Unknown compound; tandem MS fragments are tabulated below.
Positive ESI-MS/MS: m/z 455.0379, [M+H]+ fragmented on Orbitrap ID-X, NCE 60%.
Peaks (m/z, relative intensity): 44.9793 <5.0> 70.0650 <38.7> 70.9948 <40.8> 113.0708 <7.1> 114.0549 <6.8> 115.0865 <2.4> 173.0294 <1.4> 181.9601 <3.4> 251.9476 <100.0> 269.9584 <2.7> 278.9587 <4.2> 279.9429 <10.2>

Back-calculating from [M+H]+, 455.0379 - 1.0073 yields a neutral mass of 454.0306 Da.
Elemental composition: C17H19BrN4O4S, -0.9 ppm, RDBE 10.
Fragment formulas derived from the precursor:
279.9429 C11H7BrNOS+, loss of C6H13N3O3
251.9476 C10H7BrNS+, loss of C7H13N3O4
114.0549 C5H8NO2+, loss of C12H12BrN3O2S
113.0708 C5H9N2O+, loss of C12H11BrN2O3S
70.0650 C4H8N+, loss of C13H12BrN3O4S
All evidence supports C17H19BrN4O4S with the connectivity NC(=O)NCCCC(NC(=O)Cc1csc(-c2cccc(Br)c2)n1)C(=O)O.
